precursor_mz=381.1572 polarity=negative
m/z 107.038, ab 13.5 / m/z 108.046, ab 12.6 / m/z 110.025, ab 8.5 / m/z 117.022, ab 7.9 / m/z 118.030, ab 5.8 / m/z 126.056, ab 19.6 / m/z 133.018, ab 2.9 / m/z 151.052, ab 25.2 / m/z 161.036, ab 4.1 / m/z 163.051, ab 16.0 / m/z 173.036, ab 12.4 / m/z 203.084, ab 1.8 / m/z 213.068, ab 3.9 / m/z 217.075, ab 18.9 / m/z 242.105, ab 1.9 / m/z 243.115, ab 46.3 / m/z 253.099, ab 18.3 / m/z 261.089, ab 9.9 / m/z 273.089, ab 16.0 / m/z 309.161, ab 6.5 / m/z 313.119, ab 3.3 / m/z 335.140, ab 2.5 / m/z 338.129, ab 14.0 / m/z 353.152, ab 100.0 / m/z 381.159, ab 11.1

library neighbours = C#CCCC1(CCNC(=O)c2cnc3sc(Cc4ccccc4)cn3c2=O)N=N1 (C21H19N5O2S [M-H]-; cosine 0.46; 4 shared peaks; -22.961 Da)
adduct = [M-H]-
formula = C20H22N4O4
neutral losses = N2 (nitrogen) to 353.152
smiles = C#CCCC1(CCNC(=O)c2ccc(N3C(=O)CC(C)(C)C3=O)cc2O)N=N1
instrument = Bruker timsTOF Pro 2
collision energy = 20/40/60 eV combined
ccs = 200.5
